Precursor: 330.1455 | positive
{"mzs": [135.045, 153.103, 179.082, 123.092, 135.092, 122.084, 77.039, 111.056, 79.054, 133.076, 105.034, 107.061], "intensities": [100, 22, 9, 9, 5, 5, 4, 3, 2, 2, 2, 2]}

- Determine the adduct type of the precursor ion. [M+H]+
- State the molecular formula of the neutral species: C17H19N3O4
- Identify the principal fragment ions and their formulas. 179.082 C9H11N2O2+, 153.103 C8H13N2O+, 135.092 C8H11N2+, 135.045 C8H7O2+, 123.092 C7H11N2+
- Any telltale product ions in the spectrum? 135.045 = methylenedioxybenzyl or methoxybenzoyl; 77.039 = phenyl
- functional_groups: amide, benzene ring, imidazole
- Annotation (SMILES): Cn1ccnc1C1OCCC1C(=O)NCc1ccc2c(c1)OCO2
- Instrument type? Bruker timsTOF Pro 2
- Which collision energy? 40 eV
- Collision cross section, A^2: 180.9
